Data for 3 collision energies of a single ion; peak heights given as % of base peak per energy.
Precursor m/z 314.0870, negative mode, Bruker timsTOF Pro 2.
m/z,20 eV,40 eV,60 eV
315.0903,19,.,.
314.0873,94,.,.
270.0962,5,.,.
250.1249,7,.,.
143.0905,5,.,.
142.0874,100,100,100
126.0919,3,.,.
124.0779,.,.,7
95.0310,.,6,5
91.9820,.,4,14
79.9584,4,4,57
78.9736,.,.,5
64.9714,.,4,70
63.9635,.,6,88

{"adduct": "[M-H]-", "fragments": "142.0874 C7H12NO2-, 91.9820 CH2NO2S-, 79.9584 O3S-, 64.9714 HO2S-, 63.9635 O2S-", "formula": "C14H18FNO4S", "smiles": "O=C(O)CC1CCCN(S(=O)(=O)Cc2ccc(F)cc2)C1"}
